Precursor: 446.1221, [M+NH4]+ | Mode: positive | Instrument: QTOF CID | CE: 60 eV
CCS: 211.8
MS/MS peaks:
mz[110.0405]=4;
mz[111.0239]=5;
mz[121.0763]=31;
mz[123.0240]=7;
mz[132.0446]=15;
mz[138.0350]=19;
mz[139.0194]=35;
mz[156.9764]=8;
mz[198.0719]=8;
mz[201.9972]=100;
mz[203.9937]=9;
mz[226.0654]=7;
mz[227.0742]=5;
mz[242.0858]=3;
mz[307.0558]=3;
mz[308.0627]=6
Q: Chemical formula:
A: C18H21FN2O5S2
Q: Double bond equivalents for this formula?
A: 9
Q: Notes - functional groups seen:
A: amide; sulfonamide; benzene ring; aryl fluoride
Q: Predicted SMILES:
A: CC(C)(C)S(=O)(=O)Cc1cccc(NC(=O)c2ccc(S(N)(=O)=O)c(F)c2)c1
